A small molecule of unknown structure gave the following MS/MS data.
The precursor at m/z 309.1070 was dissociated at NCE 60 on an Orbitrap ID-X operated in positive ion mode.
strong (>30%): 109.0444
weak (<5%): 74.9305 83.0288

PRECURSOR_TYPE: [M+H]+. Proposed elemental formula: C15H17FN2O2S. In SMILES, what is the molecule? NS(=O)(=O)c1ccc(CCNCc2ccc(F)cc2)cc1.
